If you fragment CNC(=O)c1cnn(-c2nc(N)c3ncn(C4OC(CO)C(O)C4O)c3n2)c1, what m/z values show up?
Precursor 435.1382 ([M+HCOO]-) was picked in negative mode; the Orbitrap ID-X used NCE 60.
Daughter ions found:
m/z, intensité, attribution
44.9980, 6, 
66.0096, 3, 
107.0361, 4, 
124.0514, 2, C5H6N3O-
132.0313, 74, C5H2N5-
133.0152, 9, 
149.0577, 7, 
173.0575, 13, 
199.0365, 11, 
200.0682, 21, 
226.0473, 3, 
230.0786, 8, 
257.0893, 100, 
